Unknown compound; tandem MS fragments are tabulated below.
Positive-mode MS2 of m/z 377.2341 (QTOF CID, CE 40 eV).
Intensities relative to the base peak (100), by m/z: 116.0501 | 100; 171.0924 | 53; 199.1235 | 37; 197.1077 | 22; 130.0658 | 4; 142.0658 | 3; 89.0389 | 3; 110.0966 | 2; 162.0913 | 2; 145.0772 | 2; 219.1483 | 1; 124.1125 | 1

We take [M+H]+, so the intact neutral weighs 377.2341 - 1.0073 = 376.2268 Da.
Entry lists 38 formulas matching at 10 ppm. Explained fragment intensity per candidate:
C23H28N4O +1.4 ppm, 100%
C20H29FN4O2 -1.7 ppm, 100%
C21H33N2O2P -3.0 ppm, 100%
C16H25FN10 +5.5 ppm, 100%
C20H32N4OS -7.6 ppm, 100%
Equal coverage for C23H28N4O and C16H25FN10 in the MS/MS; the formula we report is C23H28N4O (+1.4 ppm, RDBE 12).
Main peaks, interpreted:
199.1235 C13H15N2+, loss of C10H14N2O
197.1077 C13H13N2+, loss of C10H16N2O
171.0924 C11H11N2+, loss of C12H18N2O
130.0658 C9H8N+, loss of C14H21N3O
116.0501 C8H6N+, loss of C15H23N3O
Here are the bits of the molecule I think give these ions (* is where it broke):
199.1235 *C1CCN(Cc2ccc(C#N)cc2)CC1
197.1077 *C1CCN(Cc2ccc(C#N)cc2)CC1
116.0501 *Cc1ccc(C#N)cc1
This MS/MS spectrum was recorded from N#Cc1ccc(CN2CCC(NC3CCCOC3c3ccncc3)CC2)cc1, which has the formula C23H28N4O.
